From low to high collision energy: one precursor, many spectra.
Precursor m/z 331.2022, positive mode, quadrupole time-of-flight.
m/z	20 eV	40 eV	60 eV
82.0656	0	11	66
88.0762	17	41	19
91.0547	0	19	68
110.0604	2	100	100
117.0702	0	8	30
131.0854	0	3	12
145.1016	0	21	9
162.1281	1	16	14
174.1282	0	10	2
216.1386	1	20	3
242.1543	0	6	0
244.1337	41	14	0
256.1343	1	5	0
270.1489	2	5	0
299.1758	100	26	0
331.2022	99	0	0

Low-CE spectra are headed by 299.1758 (C18H23N2O2+); high-CE spectra are headed by 110.0604 (C6H8NO+).
ADDUCT	[M+H]+
FRAGMENTS	299.1758 C18H23N2O2+; 244.1337 C15H18NO2+; 216.1386 C14H18NO+; 174.1282 C12H16N+; 162.1281 C11H16N+; 145.1016 C11H13+; 131.0854 C10H11+; 117.0702 C9H9+
FORMULA	C19H26N2O3
SMILES	COCCN1CC(C(=O)N2CCC(Cc3ccccc3)C2)CC1=O
NAME	4-(3-benzylpyrrolidine-1-carbonyl)-1-(2-methoxyethyl)pyrrolidin-2-one
